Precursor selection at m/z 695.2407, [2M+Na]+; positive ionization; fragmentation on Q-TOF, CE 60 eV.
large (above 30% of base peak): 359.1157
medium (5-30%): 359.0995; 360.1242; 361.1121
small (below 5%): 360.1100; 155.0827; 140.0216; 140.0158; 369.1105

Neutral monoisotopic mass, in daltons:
336.1256
Chemical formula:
C15H20N4O3S
What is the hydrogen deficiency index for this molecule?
8
Functional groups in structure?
amide, morpholine, thiazole
2D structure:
CCc1ncsc1C(=O)N1CCOC(c2nnc(C(C)C)o2)C1
